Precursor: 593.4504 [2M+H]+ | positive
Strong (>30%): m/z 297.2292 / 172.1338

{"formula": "C15H28N4O2", "groups": "methoxy, tertiary amine, morpholine", "smiles": "COCC1CN(Cc2nnc(C(C)C)n2C)CC(C)(C)O1", "instrument": "Bruker timsTOF Pro 2", "collision_energy": "40 eV", "ccs": "250.8"}
